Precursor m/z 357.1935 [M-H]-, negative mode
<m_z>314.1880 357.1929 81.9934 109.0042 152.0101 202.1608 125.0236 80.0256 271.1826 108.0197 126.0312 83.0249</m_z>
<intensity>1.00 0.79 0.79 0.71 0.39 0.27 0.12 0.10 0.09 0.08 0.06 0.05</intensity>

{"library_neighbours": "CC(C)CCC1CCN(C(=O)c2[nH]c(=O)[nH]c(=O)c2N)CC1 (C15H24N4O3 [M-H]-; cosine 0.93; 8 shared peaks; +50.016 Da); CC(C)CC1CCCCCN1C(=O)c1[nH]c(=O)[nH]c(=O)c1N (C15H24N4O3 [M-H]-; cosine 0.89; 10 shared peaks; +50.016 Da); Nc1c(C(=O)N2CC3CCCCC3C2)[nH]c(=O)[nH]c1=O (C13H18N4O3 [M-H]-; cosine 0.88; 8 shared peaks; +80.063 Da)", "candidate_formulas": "C18H34Cl2F2 (+0.6 ppm), C19H26N4O3 (+0.8 ppm), C17H23FN8 (-6.1 ppm); 45 CHNOPSFCl formulas within 10 ppm", "formula": "C19H26N4O3", "precursor_ion": "C19H25N4O3-", "neutral_losses": "CHNO (isocyanic acid) to 314.1880", "smiles": "Nc1c(C(=O)N2CCC3(CC2)C2CC4CC(C2)CC3C4)[nH]c(=O)[nH]c1=O", "instrument": "Bruker timsTOF Pro 2", "collision_energy": "60 eV", "ccs": "193.4"}
